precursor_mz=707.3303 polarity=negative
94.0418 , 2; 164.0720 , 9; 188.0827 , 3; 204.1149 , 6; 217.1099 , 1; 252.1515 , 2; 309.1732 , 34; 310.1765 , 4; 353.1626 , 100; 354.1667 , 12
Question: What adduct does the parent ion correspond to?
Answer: [2M-H]-
Question: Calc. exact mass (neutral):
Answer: 354.1692
Question: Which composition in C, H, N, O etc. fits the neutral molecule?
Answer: C19H22N4O3
Question: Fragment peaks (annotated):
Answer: 353.1626 C19H21N4O3-; 309.1732 C18H21N4O-; 204.1149 C11H14N3O-; 188.0827 C10H10N3O-; 164.0720 C9H10NO2-
Question: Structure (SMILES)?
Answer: C(=O)(C1CCN(c2cnccn2)CC1)N(CC(=O)O)Cc1ccccc1
Question: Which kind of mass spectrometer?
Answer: Bruker timsTOF Pro 2
Question: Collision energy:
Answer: 40 eV
Question: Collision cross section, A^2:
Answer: 270.0
